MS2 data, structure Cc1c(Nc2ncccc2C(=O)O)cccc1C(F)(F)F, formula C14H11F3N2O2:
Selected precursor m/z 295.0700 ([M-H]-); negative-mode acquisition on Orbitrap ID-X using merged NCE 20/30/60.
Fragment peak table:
m/z RelativeIntensity
184.056 3
190.053 3
191.061 19
209.052 17
211.067 6
224.069 3
231.073 13
249.064 2
251.079 100
295.069 37
